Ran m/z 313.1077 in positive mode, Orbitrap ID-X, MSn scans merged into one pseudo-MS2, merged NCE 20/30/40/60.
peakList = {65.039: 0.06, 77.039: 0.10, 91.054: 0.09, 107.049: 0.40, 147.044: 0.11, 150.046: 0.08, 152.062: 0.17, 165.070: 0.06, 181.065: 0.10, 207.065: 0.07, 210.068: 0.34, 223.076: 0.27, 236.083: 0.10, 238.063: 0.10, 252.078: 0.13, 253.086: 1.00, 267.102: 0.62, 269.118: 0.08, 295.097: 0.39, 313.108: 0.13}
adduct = [M+H]+
neutral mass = 312.0998
formula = C18H16O5
fragments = 295.097 C18H15O4+; 267.102 C17H15O3+; 253.086 C16H13O3+; 223.076 C15H11O2+; 107.049 C7H7O+
neutral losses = H2O (water) to 295.097, CH2O2 (formic acid (or H2O + CO)) to 267.102
groups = lactone; phenol; methoxy; benzene ring
smiles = COc1ccc(C2=CC(=O)OC2Cc2ccc(O)cc2)c(O)c1
name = Puerol B
